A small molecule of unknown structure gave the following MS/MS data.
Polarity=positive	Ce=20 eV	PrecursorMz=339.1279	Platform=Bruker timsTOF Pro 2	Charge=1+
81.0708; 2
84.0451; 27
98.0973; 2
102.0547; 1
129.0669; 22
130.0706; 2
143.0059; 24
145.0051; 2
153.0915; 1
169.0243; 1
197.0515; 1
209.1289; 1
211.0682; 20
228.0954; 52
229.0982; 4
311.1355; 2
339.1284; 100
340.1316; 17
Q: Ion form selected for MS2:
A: [M+H]+
Q: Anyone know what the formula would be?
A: C17H20ClFN2O2
Q: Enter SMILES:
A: c1(Cl)cc(F)ccc1C1(CNC(=O)C2CCC(=O)N2)CCCC1
Q: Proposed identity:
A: (2R)-N-{[1-(2-chloro-4-fluorophenyl)cyclopentyl]methyl}-5-oxopyrrolidine-2-carboxamide
